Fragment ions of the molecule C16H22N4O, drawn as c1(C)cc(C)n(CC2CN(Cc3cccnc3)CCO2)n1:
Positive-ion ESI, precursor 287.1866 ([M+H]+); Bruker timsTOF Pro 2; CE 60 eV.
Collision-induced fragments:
77.0394 / 22
79.0552 / 25
80.0501 / 35
82.0657 / 47
92.0505 / 999
94.0659 / 216
95.0610 / 48
97.0772 / 176
98.0613 / 65
106.0659 / 34
107.0609 / 22
108.0690 / 27
108.0823 / 34
109.0768 / 622
123.0923 / 54
135.0928 / 583
151.0874 / 51
153.1032 / 569
